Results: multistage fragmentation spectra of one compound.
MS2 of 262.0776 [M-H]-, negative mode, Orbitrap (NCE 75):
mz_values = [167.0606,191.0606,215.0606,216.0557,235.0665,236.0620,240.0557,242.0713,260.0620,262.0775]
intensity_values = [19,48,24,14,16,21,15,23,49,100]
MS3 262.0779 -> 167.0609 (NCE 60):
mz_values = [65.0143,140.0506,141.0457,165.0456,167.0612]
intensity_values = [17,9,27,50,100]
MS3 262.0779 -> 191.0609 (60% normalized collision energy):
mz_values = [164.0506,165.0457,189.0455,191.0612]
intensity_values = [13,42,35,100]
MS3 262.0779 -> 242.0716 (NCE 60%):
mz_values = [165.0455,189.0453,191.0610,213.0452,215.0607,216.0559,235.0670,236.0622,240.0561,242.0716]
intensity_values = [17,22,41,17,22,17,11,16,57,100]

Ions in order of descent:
C16H9FN3- -(C5H2FN)-> C11H7N2-
C16H9FN3- -(FH)-> C16H8N3-
FORMULA: C16H10FN3
SMILES: Fc1ccc(-c2ccc3c(c2)[nH]c2ccncc23)cn1
